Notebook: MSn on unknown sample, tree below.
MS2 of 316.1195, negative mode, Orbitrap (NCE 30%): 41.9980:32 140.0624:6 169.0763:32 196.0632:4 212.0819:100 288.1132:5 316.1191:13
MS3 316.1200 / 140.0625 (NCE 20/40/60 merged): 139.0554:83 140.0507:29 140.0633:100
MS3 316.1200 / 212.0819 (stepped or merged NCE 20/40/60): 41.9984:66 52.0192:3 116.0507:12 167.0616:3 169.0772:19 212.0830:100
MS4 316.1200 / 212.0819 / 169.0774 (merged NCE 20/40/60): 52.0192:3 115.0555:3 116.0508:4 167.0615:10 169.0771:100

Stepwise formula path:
C18H14N5O-, minus C6H4N2 gives C12H10N3O-, minus CHNO gives C11H9N2-
1. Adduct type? [M-H]-
2. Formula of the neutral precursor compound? C18H15N5O
3. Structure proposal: O=C(NN=Cc1cccnc1)c1[nH]nc2c1CCc1ccccc1-2
